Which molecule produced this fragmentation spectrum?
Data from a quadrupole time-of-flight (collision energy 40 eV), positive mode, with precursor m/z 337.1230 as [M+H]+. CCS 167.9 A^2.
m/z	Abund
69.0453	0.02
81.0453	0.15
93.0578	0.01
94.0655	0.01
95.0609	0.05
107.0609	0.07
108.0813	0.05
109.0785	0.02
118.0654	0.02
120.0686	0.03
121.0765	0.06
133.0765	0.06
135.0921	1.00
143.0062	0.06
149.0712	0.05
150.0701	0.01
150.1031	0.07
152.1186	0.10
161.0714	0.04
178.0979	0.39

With [M+H]+ as the ion type, we get M = 337.1230 - 1.0073 = 336.1157.
Accurate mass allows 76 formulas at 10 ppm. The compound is C16H18ClFN4O (+1.2 ppm, 9 rings plus double bonds).
The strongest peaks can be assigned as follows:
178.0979 C9H12N3O+, loss of C7H7ClFN
152.1186 C8H14N3+, loss of C8H5ClFNO
135.0921 C8H11N2+, loss of C8H8ClFN2O
107.0609 C6H7N2+, loss of C10H12ClFN2O
81.0453 C4H5N2+, loss of C12H14ClFN2O
The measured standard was N-[(4-chloro-2-fluorophenyl)methyl]-4-(1H-pyrazol-5-yl)piperidine-1-carboxamide (C16H18ClFN4O), SMILES O=C(NCc1ccc(Cl)cc1F)N1CCC(c2ccn[nH]2)CC1.
